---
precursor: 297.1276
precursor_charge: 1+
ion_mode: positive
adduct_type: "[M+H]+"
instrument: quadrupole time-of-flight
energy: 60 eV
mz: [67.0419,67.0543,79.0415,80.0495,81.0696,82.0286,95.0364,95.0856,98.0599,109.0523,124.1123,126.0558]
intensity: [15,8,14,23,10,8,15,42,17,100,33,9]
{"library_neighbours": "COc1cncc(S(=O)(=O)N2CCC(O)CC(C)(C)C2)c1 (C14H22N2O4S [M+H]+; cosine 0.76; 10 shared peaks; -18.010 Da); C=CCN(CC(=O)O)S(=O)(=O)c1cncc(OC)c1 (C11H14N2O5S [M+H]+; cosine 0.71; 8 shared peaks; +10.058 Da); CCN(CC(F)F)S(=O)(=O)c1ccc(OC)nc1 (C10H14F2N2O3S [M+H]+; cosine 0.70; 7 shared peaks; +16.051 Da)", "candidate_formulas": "C14H20N2O3S (+2.9 ppm), C12H22F2N2S2 (+3.6 ppm), C11H19ClF2N4O (-4.1 ppm), C17H16F4 (+5.1 ppm), C6H16F4N6O3 (-5.7 ppm); 32 CHNOPSFCl formulas within 10 ppm", "formula": "C14H20N2O3S", "fragments": "124.1123 C8H14N+; 109.0523 C6H7NO+; 95.0856 C7H11+; 95.0364 C5H5NO+; 80.0495 C5H6N+", "smiles": "COc1cncc(S(=O)(=O)N2CC3CCCCC3C2)c1", "name": "(3aR,7aS)-2-[(5-methoxypyridin-3-yl)sulfonyl]-octahydro-1H-isoindole"}
